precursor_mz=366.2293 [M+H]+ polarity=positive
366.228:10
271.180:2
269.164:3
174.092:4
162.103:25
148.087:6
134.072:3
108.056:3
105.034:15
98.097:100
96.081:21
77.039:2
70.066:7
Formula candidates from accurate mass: C13H29ClFN9 (+0.5 ppm), C21H27N5O (+1.3 ppm), C21H35NS2 (+2.6 ppm), C19H32N3O2P (-3.3 ppm); 24 CHNOPSFCl formulas within 10 ppm. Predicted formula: C21H27N5O. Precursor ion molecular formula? C21H28N5O+. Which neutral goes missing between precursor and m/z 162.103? C12H16N2O. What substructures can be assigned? amide, tertiary amine, benzene ring, piperidine, pyrrolidine. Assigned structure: O=C(c1ccccc1)N1CCC(CN2CCC(Nc3cccnn3)CC2)C1. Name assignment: N-{1-[(1-benzoylpyrrolidin-3-yl)methyl]piperidin-4-yl}pyridazin-3-amine. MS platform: Bruker timsTOF Pro 2. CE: 40 eV. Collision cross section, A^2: 185.2.
